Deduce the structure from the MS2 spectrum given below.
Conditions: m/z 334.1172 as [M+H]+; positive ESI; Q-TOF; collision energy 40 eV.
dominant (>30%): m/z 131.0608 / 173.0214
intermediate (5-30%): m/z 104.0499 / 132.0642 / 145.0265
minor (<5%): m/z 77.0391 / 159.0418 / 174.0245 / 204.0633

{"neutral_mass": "333.1089", "formula": "C17H14F3N3O", "rdbe": "11", "groups": "amide; benzene ring; imidazole; trifluoromethyl", "smiles": "CN(Cc1nc2ccccc2[nH]1)C(=O)c1ccc(C(F)(F)F)cc1", "name": "N-[(1H-1,3-benzodiazol-2-yl)methyl]-N-methyl-4-(trifluoromethyl)benzamide"}
